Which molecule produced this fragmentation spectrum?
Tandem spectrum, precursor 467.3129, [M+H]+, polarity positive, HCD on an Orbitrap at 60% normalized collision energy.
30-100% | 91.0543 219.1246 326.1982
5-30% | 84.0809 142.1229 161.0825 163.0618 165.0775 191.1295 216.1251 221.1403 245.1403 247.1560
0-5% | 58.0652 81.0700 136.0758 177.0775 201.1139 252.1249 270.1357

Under [M+H]+, neutral M equals 467.3129 - 1.0073 = 466.3056 Da.
Of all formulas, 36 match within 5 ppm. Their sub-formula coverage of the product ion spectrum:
C26H38N6O2 0.0 ppm, 100%
C21H39ClN10 +1.8 ppm, 96%
C23H39FN6O3 -2.5 ppm, 98%
C24H43N4O3P -3.5 ppm, 100%
C25H43ClN4O2 -3.9 ppm, 94%
Tie-break: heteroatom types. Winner C26H38N6O2 (0.0 ppm, RDBE 11); runner-up C24H43N4O3P needs more element kinds.
Taking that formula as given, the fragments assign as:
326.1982 C18H24N5O+, loss of C8H15NO
245.1403 C13H17N4O+, loss of C13H22N2O
221.1403 C11H17N4O+, loss of C15H22N2O
219.1246 C11H15N4O+, loss of C15H24N2O
191.1295 C10H15N4+, loss of C16H24N2O2
91.0543 C7H7+, loss of C19H32N6O2; benzyl/tropylium
84.0809 C5H10N+, loss of C21H29N5O2
Solution: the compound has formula C26H38N6O2 and SMILES CC(C)CNc1nc(N2CCN(CC3CCCOC3)CC2)ncc1C(=O)NCc1ccccc1.
